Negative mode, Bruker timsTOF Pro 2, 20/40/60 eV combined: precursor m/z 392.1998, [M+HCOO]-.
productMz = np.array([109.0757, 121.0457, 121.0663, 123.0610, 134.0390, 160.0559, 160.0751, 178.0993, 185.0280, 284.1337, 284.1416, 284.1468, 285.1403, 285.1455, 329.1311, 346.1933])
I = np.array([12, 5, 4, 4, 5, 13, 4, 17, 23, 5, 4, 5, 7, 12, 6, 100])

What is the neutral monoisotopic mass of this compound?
347.2009
Exercise: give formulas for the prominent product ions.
346.1933 C19H25FN3O2-; 160.0559 C10H7FN-; 123.0610 C8H8F-; 121.0457 C8H6F-; 109.0757 C6H9N2-
Give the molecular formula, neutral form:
C19H26FN3O2
In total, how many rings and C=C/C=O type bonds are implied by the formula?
8
Substructure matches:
alcohol, tertiary amine, urea, benzene ring, pyrrolidine, aryl fluoride
Translate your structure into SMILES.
CC1CC(NC(=O)N2CC(O)CC2c2cccc(F)c2)CN1C1CC1
Known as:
N-(1-cyclopropyl-5-methylpyrrolidin-3-yl)-2-(3-fluorophenyl)-4-hydroxypyrrolidine-1-carboxamide
